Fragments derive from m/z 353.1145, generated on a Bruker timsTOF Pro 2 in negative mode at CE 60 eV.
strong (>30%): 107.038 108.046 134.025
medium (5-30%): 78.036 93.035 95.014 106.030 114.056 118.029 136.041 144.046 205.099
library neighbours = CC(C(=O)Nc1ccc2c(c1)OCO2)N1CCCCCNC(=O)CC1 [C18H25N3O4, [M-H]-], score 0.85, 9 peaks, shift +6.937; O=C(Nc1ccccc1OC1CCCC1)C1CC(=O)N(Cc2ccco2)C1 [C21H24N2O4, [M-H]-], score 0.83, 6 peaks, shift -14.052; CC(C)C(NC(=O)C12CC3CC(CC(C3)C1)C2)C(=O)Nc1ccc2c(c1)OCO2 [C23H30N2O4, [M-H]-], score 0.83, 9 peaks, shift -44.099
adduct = [M-H]-
candidate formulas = C19H18N2O5 (+0.6 ppm), C13H24Cl2N4O3 (-2.2 ppm), C9H20Cl2N10O (+5.4 ppm), C19H18F4O2 (-7.1 ppm), C9H17ClF2N10O (-7.2 ppm); 96 CHNOPSFCl formulas within 10 ppm
formula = C19H18N2O5
precursor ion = C19H17N2O5-
fragments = 134.025 C7H4NO2-; 118.029 C7H4NO-; 108.046 C6H6NO-; 107.038 C6H5NO-; 93.035 C6H5O-
groups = amide, phenol, benzene ring, pyrrolidine
smiles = O=C(Nc1ccc2c(c1)OCO2)C1CCCN1C(=O)c1ccccc1O
